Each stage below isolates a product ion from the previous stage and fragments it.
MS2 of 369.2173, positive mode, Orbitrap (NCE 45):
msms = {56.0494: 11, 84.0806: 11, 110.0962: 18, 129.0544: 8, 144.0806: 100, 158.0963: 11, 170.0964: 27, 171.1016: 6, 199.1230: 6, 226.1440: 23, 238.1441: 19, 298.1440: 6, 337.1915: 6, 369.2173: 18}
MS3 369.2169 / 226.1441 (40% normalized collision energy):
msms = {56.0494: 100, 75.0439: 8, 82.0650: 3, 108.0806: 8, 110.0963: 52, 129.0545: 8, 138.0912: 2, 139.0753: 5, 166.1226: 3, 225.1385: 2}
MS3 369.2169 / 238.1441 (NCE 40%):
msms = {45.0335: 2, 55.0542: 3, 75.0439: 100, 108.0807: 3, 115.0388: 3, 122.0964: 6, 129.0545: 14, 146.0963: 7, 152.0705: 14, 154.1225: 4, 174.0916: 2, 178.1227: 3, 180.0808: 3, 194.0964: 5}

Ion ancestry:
C22H29N2O3+, minus C10H9N gives C12H20NO3+
C22H29N2O3+, minus C9H9N gives C13H20NO3+
{"adduct": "[M+H]+", "formula": "C22H28N2O3", "smiles": "c1cccc2c3c([nH]c12)C1CC(C(=COC)C(=O)OC)C(CC)CN1CC3", "name": "Hirsutine", "main_family": "Rubiaceae"}
